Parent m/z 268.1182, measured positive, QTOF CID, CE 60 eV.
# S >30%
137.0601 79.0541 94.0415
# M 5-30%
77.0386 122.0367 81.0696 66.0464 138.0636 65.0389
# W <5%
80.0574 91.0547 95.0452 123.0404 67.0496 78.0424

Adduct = [M+H]+
Formula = C13H17NO5
Groups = carboxylic acid, amide, morpholine, furan
Smiles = C(=O)(c1oc(CC)cc1C)N1CCOC(C(=O)O)C1
Name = 4-(5-ethyl-3-methylfuran-2-carbonyl)morpholine-2-carboxylic acid
